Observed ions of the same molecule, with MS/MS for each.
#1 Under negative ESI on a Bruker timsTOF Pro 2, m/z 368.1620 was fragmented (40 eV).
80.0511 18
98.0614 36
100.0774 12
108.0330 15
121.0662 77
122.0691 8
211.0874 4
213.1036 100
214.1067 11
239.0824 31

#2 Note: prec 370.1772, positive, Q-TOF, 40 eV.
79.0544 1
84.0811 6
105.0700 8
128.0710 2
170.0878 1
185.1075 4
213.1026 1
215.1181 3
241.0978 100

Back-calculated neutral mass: 369.1693 from 368.1620 as [M-H]-; 369.1699 from 370.1772 as [M+H]+.
1. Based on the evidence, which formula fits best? C20H23N3O4
2. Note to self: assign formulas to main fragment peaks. from the [M+H]+ precursor, 241.0978 C14H13N2O2+; 185.1075 C12H13N2+; 105.0700 C8H9+; 84.0811 C5H10N+
3. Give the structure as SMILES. Cc1cccc(Oc2ncccc2NC(=O)C(=O)N2CCCC(O)C2)c1C
